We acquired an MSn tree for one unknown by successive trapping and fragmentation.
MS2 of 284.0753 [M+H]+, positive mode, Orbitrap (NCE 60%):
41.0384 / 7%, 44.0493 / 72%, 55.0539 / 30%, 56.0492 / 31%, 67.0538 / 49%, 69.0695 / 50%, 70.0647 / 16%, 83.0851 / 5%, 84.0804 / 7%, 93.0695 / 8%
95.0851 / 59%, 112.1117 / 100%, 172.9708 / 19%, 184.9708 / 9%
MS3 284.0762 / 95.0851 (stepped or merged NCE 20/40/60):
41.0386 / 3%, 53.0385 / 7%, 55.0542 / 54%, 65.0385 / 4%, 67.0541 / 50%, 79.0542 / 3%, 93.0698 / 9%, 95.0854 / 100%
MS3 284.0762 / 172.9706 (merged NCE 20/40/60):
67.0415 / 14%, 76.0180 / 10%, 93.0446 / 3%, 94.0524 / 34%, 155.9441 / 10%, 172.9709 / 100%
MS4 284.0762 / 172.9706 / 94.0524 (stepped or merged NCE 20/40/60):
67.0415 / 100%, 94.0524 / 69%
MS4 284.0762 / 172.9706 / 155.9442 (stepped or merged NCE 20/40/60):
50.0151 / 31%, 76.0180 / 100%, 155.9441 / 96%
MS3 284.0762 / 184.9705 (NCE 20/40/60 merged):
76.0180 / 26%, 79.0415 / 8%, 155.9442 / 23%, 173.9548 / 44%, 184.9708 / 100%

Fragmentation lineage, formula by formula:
C12H19BrN3+, minus C5H8BrN3 gives C7H11+
C12H19BrN3+, minus C7H13N gives C5H6BrN2+, minus Br gives C5H6N2+
C12H19BrN3+, minus C7H13N gives C5H6BrN2+, minus H3N gives C5H3BrN+
C12H19BrN3+, minus C6H13N gives C6H6BrN2+
Q: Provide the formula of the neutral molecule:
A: C12H18BrN3
Q: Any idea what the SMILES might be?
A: CC1CCC(CNc2ccc(Br)cn2)NC1
